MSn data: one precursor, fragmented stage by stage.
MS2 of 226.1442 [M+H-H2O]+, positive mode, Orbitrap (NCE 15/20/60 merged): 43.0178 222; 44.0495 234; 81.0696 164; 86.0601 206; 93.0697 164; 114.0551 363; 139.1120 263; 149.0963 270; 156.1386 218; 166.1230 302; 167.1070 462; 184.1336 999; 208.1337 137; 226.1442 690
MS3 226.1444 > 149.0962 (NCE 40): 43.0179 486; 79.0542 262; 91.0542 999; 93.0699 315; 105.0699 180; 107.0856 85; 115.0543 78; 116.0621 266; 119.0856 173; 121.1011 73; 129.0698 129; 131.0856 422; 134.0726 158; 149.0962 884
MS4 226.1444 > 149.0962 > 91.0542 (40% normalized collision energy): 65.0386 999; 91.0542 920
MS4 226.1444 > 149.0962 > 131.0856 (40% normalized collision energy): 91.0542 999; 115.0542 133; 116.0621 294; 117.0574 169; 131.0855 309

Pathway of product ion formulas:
C12H20NO3+ -(C2H7NO2)-> C10H13O+ -(C3H6O)-> C7H7+
C12H20NO3+ -(C2H7NO2)-> C10H13O+ -(H2O)-> C10H11+
1. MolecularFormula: C12H21NO4
2. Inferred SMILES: CC(=O)NC(C)C(=O)CCCCC(C)C(=O)O
3. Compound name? 8-acetamido-2-methyl-7-oxononanoic acid
